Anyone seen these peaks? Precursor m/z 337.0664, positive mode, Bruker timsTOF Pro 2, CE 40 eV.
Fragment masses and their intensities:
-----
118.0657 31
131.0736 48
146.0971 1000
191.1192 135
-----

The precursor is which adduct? [M+H]+. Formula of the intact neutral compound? C14H17BrN4O. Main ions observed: 191.1192 C11H15N2O+, 146.0971 C10H12N+, 131.0736 C9H9N+. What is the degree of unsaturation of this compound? 8. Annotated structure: C(N)(=O)C(C)Nc1ccc(CCn2cc(Br)cn2)cc1.
